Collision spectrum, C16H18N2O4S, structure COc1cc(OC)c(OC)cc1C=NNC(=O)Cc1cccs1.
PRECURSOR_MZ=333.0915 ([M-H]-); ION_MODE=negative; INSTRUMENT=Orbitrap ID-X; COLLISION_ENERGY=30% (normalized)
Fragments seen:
122.9904 83
162.0426 80
163.0268 22
177.0661 100
178.0498 43
